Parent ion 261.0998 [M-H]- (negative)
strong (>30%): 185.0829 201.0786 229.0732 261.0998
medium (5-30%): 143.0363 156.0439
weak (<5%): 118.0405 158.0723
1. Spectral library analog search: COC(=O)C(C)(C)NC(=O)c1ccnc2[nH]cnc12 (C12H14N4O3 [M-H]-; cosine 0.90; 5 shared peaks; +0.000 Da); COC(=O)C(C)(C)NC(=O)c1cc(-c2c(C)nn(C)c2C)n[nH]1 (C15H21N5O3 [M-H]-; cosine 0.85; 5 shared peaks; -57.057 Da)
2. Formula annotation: C12H14N4O3
3. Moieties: ester, amide, methoxy, pyridine, imidazole
4. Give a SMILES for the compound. CCC(NC(=O)c1ccnc2[nH]cnc12)C(=O)OC
5. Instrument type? Bruker timsTOF Pro 2
6. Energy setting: 20 eV
7. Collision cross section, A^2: 160.7
